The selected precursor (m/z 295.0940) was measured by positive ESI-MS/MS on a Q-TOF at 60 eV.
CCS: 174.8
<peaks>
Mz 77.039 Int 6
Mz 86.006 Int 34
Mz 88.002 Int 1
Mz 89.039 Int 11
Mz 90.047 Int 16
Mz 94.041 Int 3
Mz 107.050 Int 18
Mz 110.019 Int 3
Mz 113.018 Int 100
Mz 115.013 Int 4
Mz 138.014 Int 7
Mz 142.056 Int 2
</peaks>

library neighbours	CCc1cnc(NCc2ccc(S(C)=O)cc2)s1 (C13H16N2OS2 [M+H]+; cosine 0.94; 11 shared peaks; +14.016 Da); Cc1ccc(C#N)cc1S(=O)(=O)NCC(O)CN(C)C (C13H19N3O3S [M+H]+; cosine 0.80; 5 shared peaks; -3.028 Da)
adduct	[M+H]+
neutral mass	294.0861
candidate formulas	C14H18N2OS2 (+2.3 ppm), C19H12F2O (+3.7 ppm), C10H16ClFN4O3 (-9.4 ppm); 52 CHNOPSFCl formulas within 10 ppm
formula	C14H18N2OS2
fragments	138.014 C7H6OS+, 113.018 C4H5N2S+, 90.047 C7H6+, 89.039 C7H5+, 86.006 C3H4NS+, 77.039 C6H5+
groups	benzene ring; thiazole
smiles	s1c(CCC)cnc1NCc1ccc(S(C)=O)cc1
